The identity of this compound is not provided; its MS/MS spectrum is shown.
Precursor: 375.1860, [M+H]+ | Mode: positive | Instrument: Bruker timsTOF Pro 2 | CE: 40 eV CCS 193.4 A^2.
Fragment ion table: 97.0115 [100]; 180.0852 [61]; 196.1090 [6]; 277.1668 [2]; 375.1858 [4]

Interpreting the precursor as [M+H]+ gives M = 375.1860 - 1.0073, i.e. 374.1787 Da.
Filtering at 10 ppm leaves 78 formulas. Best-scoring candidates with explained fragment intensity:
C14H21F3N8O -0.9 ppm, 100%
C12H26N10S2 +1.0 ppm, 100%
C16H24F6N2O -1.5 ppm, 100%
C13H25F3N4O5 +2.7 ppm, 100%
C19H26N4O2S +2.9 ppm, 100%
Both C19H26N4O2S and C12H26N10S2 account for the product ions equally. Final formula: C19H26N4O2S (+2.9 ppm, RDBE 9).
Assigned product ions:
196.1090 C9H14N3O2+, loss of C10H13NS
180.0852 C10H14NS+, loss of C9H13N3O2
97.0115 C5H5S+, loss of C14H22N4O2
Fragment-to-structure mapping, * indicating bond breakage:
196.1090 *n1ncc(N2CCC(O)CC2)cc1=O
180.0852 *C1CCCN(Cc2cccs2)C1
97.0115 *Cc1cccs1
Everything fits O=c1cc(N2CCC(O)CC2)cnn1C1CCCN(Cc2cccs2)C1, a C19H26N4O2S molecule.
